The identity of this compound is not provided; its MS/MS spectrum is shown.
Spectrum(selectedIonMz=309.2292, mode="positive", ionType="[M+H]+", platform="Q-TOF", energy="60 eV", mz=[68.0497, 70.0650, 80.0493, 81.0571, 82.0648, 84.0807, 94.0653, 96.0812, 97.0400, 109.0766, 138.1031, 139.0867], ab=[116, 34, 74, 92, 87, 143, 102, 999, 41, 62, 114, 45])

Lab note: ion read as [M+H]+, so M = 309.2292 - 1.0073 = 308.2219 Da.
Formula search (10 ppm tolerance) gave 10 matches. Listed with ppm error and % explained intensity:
C9H28N10S 0.0 ppm, 77%
C16H28N4O2 +2.3 ppm, 100%
C14H33N2O3P -3.1 ppm, 20%
C9H25FN10O +7.3 ppm, 77%
C11H26F2N8 -9.5 ppm, 79%
Note: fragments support C16H28N4O2 best. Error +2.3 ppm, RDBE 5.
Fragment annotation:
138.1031 C7H12N3+, loss of C9H17NO2
109.0766 C6H9N2+, loss of C10H20N2O2
96.0812 C6H10N+, loss of C10H19N3O2
94.0653 C6H8N+, loss of C10H21N3O2
84.0807 C5H10N+, loss of C11H19N3O2; tetrahydropyridinium (piperidine type)
82.0648 C5H8N+, loss of C11H21N3O2
81.0571 C5H7N+, loss of C11H22N3O2
80.0493 C5H6N+, loss of C11H23N3O2
68.0497 C4H6N+, loss of C12H23N3O2
Spectrum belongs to 1-[({1-[(5-methyl-1,2,4-oxadiazol-3-yl)methyl]piperidin-3-yl}amino)methyl]cyclohexan-1-ol (C16H28N4O2); structure given as Cc1nc(CN2CCCC(NCC3(O)CCCCC3)C2)no1.
